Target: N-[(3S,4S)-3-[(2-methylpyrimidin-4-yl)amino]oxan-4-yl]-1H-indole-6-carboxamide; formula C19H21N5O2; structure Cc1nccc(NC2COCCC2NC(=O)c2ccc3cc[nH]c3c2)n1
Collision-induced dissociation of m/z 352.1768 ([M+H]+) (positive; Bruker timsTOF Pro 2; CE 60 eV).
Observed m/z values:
83.049 = 2 = C5H7O+
89.039 = 11
95.061 = 5 = C5H7N2+
109.077 = 4 = C6H9N2+
110.072 = 10 = C5H8N3+
116.050 = 100 = C8H6N+
122.072 = 7 = C6H8N3+
136.087 = 7 = C7H10N3+
144.045 = 61 = C9H6NO+
162.103 = 2 = C9H12N3+
164.083 = 5 = C8H10N3O+
168.114 = 3 = C8H14N3O+
192.114 = 3 = C10H14N3O+
